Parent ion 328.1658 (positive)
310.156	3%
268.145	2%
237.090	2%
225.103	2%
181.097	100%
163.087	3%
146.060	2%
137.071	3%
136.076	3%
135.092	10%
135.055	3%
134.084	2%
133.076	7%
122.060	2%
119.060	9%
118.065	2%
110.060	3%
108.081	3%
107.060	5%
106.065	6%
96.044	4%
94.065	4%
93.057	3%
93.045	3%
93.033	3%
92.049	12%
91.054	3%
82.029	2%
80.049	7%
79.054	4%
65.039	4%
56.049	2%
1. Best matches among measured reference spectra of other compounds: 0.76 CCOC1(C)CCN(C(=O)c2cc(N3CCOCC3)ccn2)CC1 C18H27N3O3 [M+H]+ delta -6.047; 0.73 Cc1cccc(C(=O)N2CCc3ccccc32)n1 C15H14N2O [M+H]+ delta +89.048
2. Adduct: [M+H]+
3. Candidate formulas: C18H21N3O3 (+0.7 ppm), C16H23F2N3S (+1.4 ppm), C11H21N9OS (-1.4 ppm), C16H26NO4P (-4.3 ppm); 19 CHNOPSFCl formulas within 5 ppm
4. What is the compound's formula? C18H21N3O3
5. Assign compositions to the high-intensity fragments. 135.092 C8H11N2+, 133.076 C8H9N2+, 119.060 C7H7N2+, 107.060 C6H7N2+, 106.065 C7H8N+, 92.049 C6H6N+, 80.049 C5H6N+, 79.054 C6H7+
6. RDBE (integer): 10
7. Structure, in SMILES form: COc1ccc(C)cc1NC(=O)c1cc(N2CCOCC2)ccn1
8. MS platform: Orbitrap ID-X
9. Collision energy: 60% (normalized)
